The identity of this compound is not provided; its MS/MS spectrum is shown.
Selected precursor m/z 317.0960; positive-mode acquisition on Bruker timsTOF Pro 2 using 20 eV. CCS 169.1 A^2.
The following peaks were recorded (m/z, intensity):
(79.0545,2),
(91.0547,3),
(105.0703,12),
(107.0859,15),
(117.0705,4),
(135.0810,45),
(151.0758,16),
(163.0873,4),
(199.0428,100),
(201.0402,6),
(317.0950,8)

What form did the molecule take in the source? [M+H]+. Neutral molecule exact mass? 316.0882. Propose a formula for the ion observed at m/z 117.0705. C9H9+. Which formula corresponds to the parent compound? C16H16N2O3S. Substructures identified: methoxy; benzene ring; imidazole. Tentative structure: O(C)c1ccc(S(=O)(=O)n2cnc3ccccc32)c(C)c1C. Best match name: 1-(4-methoxy-2,3-dimethylbenzenesulfonyl)-1H-1,3-benzodiazole.
